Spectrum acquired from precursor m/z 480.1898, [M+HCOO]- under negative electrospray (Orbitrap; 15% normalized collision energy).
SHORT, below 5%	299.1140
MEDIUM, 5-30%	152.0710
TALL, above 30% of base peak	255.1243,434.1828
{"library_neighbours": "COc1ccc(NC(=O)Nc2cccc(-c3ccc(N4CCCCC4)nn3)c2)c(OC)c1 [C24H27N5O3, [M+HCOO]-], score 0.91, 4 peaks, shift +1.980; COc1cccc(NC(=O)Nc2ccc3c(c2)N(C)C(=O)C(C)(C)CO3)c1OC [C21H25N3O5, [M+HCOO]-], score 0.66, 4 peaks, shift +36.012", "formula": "C23H25N5O4", "groups": "methoxy, urea, benzene ring, morpholine", "name": "3-(3,5-DIMETHOXYPHENYL)-1-{3-[6-(MORPHOLIN-4-YL)PYRIDAZIN-3-YL]PHENYL}UREA", "smiles": "COc1cc(NC(=O)Nc2cccc(-c3ccc(N4CCOCC4)nn3)c2)cc(OC)c1"}
